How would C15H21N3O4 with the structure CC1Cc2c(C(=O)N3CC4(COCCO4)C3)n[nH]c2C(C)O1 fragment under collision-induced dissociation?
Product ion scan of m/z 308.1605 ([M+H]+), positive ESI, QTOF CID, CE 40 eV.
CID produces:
130.087 ... 7 (C6H12NO2+), 135.056 ... 69 (C7H7N2O+), 179.082 ... 100 (C9H11N2O2+)
CCS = 173.1
